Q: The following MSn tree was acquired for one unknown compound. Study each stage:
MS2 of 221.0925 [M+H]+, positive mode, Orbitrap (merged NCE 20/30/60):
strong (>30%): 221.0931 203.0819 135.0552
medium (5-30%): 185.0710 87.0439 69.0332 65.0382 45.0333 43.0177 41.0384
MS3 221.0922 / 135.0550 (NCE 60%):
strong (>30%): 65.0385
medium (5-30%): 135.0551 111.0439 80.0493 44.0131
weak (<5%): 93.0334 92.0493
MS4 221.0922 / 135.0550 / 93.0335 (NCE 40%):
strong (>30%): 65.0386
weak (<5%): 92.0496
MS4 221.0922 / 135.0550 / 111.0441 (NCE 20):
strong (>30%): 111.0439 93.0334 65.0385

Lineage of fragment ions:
C11H13N2O3+, minus C4H6O2 gives C7H7N2O+, minus CH2N2 gives C6H5O+
- Formula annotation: C11H12N2O3
- Enter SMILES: O=C(O)CCCNc1nc2ccccc2o1
